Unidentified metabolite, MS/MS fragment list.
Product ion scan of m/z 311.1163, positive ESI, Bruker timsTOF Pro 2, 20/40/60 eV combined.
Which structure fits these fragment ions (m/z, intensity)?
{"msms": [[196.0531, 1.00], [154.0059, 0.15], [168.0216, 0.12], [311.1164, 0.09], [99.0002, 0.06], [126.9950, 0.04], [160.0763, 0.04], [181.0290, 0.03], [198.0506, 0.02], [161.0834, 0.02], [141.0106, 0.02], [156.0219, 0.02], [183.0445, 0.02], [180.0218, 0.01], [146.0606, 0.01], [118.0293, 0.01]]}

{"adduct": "[M+H]+", "formula": "C15H19ClN2O3", "smiles": "CC1CN(CC(=O)N2CCOCC2)c2cccc(Cl)c2O1"}
